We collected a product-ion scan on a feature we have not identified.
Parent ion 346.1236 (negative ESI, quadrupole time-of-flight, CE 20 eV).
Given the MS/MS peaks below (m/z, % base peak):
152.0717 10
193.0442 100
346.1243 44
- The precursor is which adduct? [M-H]-
- Molecular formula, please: C17H21N3O3S
- Deduced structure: Cc1cc(-c2csc(NC(=O)CCCNC(=O)C3CC3)n2)c(C)o1
